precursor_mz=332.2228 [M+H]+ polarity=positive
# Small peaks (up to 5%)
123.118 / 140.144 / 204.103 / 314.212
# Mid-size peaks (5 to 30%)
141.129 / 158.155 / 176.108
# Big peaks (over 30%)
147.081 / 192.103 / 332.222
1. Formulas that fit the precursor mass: C13H29N7OS (+0.3 ppm), C20H29NO3 (+2.4 ppm), C14H30N5O2P (+5.5 ppm), C13H26FN7O2 (+7.0 ppm), C17H33NO3S (-7.8 ppm); 13 CHNOPSFCl formulas within 10 ppm
2. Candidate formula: C20H29NO3
3. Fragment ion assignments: 192.103 C11H14NO2+; 176.108 C11H14NO+; 158.155 C9H20NO+; 147.081 C10H11O+; 141.129 C9H17O+
4. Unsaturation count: 7
5. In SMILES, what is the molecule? COc1ccc2c(c1)C(C(=O)NCC1CCCOC1C(C)C)CC2
6. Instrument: Bruker timsTOF Pro 2
7. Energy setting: 20 eV
8. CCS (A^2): 180.3
